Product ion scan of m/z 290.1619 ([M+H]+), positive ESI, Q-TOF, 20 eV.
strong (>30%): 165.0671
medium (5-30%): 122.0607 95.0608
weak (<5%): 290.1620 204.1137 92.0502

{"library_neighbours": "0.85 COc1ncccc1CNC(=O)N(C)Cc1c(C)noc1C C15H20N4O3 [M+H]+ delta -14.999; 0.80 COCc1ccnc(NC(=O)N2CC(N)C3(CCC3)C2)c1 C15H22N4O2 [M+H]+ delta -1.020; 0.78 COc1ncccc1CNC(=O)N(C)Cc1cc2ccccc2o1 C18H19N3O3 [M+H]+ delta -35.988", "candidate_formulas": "C11H20FN5O3 (-1.4 ppm), C14H19N5O2 (+2.6 ppm), C9H17F2N9 (-9.9 ppm); 13 CHNOPSFCl formulas within 10 ppm", "formula": "C14H19N5O2", "smiles": "COc1ncccc1CNC(=O)N(C)Cc1cnn(C)c1"}
